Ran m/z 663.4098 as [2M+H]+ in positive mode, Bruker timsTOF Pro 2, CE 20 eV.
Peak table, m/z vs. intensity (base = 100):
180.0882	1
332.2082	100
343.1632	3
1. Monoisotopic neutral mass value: 331.2008
2. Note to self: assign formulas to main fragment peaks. 332.2082 C17H26N5O2+
3. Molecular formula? C17H25N5O2
4. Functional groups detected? amide
5. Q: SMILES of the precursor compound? CC(C)C1CCC(C(=O)NCCc2nnc3c(=O)[nH]ccn23)CC1
